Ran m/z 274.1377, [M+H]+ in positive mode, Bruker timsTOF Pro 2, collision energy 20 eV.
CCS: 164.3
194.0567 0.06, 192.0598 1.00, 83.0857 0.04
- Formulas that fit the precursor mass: C15H19N3S (+1.7 ppm), C12H20FN3OS (-2.5 ppm), C9H21F2N3O2S (-6.7 ppm); 16 CHNOPSFCl formulas within 10 ppm
- Molecular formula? C15H19N3S
- Substructure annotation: thioether, benzene ring
- Enter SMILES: n1cn(-c2ccccc2C)c(SCC2(C)CCC2)n1
- Compound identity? 3-{[(1-methylcyclobutyl)methyl]sulfanyl}-4-(2-methylphenyl)-4H-1,2,4-triazole
